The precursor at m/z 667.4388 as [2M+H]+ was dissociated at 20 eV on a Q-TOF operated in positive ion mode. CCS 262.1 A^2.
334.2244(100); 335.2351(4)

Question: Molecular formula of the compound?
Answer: C17H27N5O2
Question: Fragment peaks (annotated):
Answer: 334.2244 C17H28N5O2+
